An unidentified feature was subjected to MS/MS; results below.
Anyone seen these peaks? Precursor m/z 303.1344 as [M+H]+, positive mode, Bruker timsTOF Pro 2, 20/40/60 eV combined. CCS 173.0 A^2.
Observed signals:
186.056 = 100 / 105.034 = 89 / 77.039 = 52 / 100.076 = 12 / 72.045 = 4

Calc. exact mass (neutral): 302.1267. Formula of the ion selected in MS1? C16H19N2O4+. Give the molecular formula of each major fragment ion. 186.056 C11H8NO2+, 100.076 C5H10NO+, 77.039 C6H5+, 72.045 C3H6NO+. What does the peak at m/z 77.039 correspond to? C6H5+. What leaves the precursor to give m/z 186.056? C5H11NO2. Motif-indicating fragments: 77.039 = phenyl. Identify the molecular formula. C16H18N2O4. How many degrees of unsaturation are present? 9. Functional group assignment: ester; amide; benzene ring. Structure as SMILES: Cc1noc(-c2ccccc2)c1C(=O)OCCC(=O)N(C)C.
